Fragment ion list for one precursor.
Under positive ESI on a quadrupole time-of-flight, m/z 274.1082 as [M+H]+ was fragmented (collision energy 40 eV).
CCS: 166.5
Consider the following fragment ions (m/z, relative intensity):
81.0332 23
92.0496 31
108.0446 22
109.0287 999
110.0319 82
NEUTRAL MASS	273.1001
PRECURSOR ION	C15H16NO4+
FRAGMENTS	109.0287 C6H5O2+; 92.0496 C6H6N+
FORMULA	C15H15NO4
RDBE	9
GROUPS	ester, amide, benzene ring, furan
SMILES	CCOC(=O)c1ccc(NC(=O)c2occc2C)cc1
